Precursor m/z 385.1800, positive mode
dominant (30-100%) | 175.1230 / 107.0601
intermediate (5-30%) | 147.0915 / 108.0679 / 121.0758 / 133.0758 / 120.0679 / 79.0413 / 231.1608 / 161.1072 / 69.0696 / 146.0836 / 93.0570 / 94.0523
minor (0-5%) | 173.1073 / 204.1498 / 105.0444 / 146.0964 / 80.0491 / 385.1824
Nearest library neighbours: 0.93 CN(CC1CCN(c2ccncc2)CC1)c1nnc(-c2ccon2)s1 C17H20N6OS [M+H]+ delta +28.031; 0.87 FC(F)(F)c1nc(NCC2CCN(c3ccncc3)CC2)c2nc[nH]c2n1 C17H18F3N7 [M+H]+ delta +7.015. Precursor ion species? [M+H]+. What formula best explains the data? C19H24N6OS. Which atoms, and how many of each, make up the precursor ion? C19H25N6OS+. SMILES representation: CCc1cc(=O)n2nc(N(C)CC3CCN(c4ccncc4)CC3)sc2n1. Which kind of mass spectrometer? Orbitrap ID-X. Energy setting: NCE 60%.
